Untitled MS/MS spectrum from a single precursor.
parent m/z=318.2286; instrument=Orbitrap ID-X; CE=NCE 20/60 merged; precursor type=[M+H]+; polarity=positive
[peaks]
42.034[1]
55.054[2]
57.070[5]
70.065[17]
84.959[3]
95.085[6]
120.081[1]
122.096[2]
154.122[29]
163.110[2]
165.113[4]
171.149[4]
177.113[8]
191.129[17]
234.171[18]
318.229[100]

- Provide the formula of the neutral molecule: C17H27N5O
- Elucidated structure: C1CCCN1c1cc(N2CCN(C(=O)CCCC)CC2)cnn1
